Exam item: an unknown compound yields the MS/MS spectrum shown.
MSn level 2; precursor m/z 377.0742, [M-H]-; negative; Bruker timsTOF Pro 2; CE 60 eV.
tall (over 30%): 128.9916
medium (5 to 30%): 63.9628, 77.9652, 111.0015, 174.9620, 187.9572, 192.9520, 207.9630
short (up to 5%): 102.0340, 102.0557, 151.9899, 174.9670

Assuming [M-H]-, what neutral mass results? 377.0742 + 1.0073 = 378.0815 Da.
Of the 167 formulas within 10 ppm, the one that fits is C15H20ClFN2O4S (-0.4 ppm, RDBE 6).
Breaking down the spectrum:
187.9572 C6H3ClNO2S-, loss of C9H16FNO2
174.9670 C6H3ClFNS-, loss of C9H16NO4
128.9916 C6H3ClF-, loss of C9H16N2O4S
77.9652 NO2S-, loss of C15H19ClFNO2
63.9628 O2S-, loss of C15H19ClFN2O2
Final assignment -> 2-{[1-(3-chloro-2-fluorobenzenesulfonyl)piperidin-4-yl](ethyl)amino}acetic acid, C15H20ClFN2O4S, CCN(CC(=O)O)C1CCN(S(=O)(=O)c2cccc(Cl)c2F)CC1
